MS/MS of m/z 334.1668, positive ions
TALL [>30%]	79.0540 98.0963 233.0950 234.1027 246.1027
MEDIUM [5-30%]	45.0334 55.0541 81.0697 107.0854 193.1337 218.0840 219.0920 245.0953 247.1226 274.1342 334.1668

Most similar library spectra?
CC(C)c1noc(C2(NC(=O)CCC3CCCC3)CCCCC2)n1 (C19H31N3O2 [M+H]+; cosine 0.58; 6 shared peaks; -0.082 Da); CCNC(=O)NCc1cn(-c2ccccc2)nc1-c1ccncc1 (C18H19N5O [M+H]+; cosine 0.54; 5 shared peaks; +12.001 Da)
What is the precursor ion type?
[M+H]+
Which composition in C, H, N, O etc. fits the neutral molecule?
C19H19N5O
Exercise: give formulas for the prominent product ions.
79.0540 C6H7+; 55.0541 C4H7+; 45.0334 C2H5O+
Neutral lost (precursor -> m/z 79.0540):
C13H13N5O
Which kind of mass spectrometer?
Orbitrap ID-X
CE:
NCE 45%
